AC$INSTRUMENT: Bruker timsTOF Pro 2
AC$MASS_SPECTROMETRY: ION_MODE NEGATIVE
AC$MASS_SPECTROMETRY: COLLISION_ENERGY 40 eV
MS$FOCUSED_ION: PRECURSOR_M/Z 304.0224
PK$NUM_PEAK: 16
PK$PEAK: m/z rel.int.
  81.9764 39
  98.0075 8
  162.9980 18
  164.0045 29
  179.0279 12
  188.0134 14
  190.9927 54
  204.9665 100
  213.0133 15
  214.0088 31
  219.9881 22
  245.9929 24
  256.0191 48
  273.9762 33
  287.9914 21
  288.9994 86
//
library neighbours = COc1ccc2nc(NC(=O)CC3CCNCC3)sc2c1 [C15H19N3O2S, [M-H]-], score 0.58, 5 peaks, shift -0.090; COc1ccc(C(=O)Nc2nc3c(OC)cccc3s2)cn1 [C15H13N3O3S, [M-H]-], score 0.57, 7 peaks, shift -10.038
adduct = [M-H]-
neutral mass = 305.0293
formula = C13H11N3O2S2
neutral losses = CH3 (a methyl radical) to 288.9994
smiles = COc1cccc2sc(NC(=O)c3csnc3C)nc12
